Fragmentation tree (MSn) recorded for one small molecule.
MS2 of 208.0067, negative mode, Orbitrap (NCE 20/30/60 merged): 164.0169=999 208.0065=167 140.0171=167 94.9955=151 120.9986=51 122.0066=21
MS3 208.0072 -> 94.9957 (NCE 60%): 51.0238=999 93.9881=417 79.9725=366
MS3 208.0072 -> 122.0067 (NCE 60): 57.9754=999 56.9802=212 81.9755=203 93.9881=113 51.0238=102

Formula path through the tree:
C9H6NO3S- -(C3H2O3)-> C6H4NS-
1. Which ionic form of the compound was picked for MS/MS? [M-H]-
2. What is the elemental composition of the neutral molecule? C9H7NO3S
3. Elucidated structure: O=C1CSc2ccc(C(=O)O)cc2N1
